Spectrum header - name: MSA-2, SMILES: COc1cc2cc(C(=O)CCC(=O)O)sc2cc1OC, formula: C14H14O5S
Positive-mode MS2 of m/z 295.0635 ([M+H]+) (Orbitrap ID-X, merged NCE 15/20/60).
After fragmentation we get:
55.0179:19|61.0107:17|79.0212:12|101.0233:15|149.0599:11|156.9749:11|165.0008:12|174.9854:23|178.0087:12|180.0243:35|193.0322:64|195.0478:59|221.0274:53|277.0537:100
